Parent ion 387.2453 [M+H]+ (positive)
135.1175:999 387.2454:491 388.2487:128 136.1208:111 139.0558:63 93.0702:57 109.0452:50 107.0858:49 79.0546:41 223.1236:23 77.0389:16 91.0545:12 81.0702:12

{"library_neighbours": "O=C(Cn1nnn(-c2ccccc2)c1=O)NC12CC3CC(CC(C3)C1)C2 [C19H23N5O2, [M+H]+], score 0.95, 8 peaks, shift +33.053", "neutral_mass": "386.2370", "formula": "C23H31FN2O2", "groups": "amide; methoxy; tertiary amine; benzene ring; piperazine; aryl fluoride", "smiles": "C1CN(C(=O)C23CC4CC(CC(C4)C2)C3)CCN1Cc1cc(F)ccc1OC", "name": "1-(adamantane-1-carbonyl)-4-[(5-fluoro-2-methoxyphenyl)methyl]piperazine", "instrument": "Bruker timsTOF Pro 2", "collision_energy": "20/40/60 eV combined", "ccs": "200.3"}
